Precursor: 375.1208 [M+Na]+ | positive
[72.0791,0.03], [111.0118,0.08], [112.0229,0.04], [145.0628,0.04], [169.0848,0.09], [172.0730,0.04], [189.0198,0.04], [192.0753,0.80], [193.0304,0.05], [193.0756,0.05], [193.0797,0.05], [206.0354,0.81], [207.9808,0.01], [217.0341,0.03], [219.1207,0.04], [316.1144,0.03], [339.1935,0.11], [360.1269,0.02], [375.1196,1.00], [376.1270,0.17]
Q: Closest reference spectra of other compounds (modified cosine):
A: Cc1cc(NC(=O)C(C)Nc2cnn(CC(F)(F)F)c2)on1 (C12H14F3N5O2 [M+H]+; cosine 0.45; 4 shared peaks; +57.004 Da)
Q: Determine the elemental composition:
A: C14H20N6O3S
Q: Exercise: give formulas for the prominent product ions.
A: 206.0354 C7H9N3NaOS+, 192.0753 C7H11N3NaO2+, 189.0198 C6H6N4NaS+
Q: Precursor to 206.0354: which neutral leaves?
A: C7H11N3O2
Q: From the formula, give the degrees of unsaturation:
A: 8
Q: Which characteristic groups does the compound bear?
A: alcohol; urea; pyrrolidine
Q: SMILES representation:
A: Cc1noc(C2CC(O)CN2C(=O)Nc2nnc(CC(C)C)s2)n1
Q: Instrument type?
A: Bruker timsTOF Pro 2
Q: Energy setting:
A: stepped 20/40/60 eV
Q: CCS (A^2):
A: 196.0
